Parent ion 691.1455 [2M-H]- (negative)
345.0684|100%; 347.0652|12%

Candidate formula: C14H19ClN2O4S
MS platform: Bruker timsTOF Pro 2
CE: 20 eV
Collision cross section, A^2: 245.9
